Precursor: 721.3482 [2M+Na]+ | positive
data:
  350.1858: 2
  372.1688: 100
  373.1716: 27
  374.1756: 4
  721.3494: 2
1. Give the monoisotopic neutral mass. 349.1790
2. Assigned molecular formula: C21H23N3O2
3. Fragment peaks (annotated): 372.1688 C21H23N3NaO2+
4. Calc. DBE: 12
5. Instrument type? Bruker timsTOF Pro 2
6. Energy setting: 20 eV
7. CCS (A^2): 266.9
